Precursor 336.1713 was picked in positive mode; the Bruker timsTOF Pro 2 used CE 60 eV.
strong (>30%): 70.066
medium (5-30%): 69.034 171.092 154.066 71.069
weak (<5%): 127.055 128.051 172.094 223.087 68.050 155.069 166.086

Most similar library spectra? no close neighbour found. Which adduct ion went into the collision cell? [M+H]+. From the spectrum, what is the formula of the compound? C20H21N3O2. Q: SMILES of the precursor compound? O=C(Nc1ccc(-c2ccccc2)cn1)C1CCCN1C(=O)C1CC1.
